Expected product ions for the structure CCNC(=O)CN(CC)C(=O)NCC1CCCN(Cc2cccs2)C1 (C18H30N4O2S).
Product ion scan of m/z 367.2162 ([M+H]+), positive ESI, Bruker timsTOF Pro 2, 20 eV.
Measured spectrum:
97.0109 (6)
131.1184 (12)
237.1063 (100)
239.1035 (7)
367.2168 (9)
CCS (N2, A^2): 183.9
